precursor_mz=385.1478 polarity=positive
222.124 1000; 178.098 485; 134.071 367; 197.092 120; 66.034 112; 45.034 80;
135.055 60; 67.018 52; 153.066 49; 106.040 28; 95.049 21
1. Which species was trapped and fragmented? [M+H]+
2. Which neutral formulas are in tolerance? C15H30ClN2O3PS (+0.5 ppm), C13H23F6N2O2P (+1.0 ppm), C17H19F3N4O3 (-1.0 ppm), C20H26F2OS2 (+3.1 ppm); 63 CHNOPSFCl formulas within 5 ppm
3. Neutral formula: C17H19F3N4O3
4. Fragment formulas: 222.124 C11H16N3O2+, 178.098 C9H12N3O+, 153.066 C7H9N2O2+, 135.055 C7H7N2O+, 134.071 C7H8N3+, 66.034 C4H4N+, 45.034 C2H5O+
5. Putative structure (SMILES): C(CNC(=O)c1n[nH]c2c1CC(C)OC2C)Oc1ncccc1C(F)(F)F
6. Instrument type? Orbitrap ID-X, MSn scans merged into one pseudo-MS2
7. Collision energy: NCE 15/20/40/60 merged
